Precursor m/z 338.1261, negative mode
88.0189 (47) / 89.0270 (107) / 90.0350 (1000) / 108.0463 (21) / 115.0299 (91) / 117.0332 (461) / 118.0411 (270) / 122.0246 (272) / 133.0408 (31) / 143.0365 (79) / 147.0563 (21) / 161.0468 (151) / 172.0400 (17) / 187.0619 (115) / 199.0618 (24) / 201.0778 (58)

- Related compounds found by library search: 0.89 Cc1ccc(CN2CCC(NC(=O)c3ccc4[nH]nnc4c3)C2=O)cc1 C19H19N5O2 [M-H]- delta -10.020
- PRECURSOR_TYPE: [M-H]-
- Candidate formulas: C17H17N5O3 (+0.7 ppm), C13H21F3N3O2P (+3.0 ppm), C15H16F3N5O (+7.9 ppm), C13H23ClFN3O4 (-8.1 ppm); 49 CHNOPSFCl formulas within 10 ppm
- Composition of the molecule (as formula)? C17H17N5O3
- Assigned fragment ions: 187.0619 C9H7N4O-; 161.0468 C7H5N4O-; 143.0365 C7H3N4-; 122.0246 C6H4NO2-; 118.0411 C6H4N3-; 117.0332 C8H5O-; 90.0350 C6H4N-; 89.0270 C6H3N-
- Substructures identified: amide, methoxy, benzene ring, pyridine
- Any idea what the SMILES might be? COc1ccc(C2OCCC2NC(=O)c2ccc3[nH]nnc3c2)cn1
- Which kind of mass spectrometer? Bruker timsTOF Pro 2
- Which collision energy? 60 eV
- Collision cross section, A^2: 190.6
